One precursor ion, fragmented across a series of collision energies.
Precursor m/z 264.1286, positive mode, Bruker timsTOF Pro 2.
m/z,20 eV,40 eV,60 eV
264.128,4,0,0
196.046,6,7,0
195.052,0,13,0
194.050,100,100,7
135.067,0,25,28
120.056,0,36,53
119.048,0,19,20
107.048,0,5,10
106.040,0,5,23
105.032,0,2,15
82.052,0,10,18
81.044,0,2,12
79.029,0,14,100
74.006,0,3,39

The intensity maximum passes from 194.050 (C7H8N5S+) at low energy to 79.029 (C4H3N2+) at high energy.
Q: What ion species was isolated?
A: [M+H]+
Q: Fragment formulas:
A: 194.050 C7H8N5S+; 81.044 C4H5N2+; 79.029 C4H3N2+
Q: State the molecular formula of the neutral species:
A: C12H17N5S
Q: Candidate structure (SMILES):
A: CCC(CC)Sc1nnc(-c2cnccn2)n1C
